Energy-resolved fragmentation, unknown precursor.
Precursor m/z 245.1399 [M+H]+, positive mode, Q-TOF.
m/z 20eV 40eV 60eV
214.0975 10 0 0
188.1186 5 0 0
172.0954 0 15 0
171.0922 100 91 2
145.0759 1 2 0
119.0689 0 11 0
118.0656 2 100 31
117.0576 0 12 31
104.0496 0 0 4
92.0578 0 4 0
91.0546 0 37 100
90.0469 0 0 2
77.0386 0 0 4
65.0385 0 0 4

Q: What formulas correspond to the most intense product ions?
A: 214.0975 C12H12N3O+, 171.0922 C11H11N2+
Q: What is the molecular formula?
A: C13H16N4O
Q: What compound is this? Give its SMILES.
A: CNC(=O)NC(C)c1nc(-c2ccccc2)c[nH]1
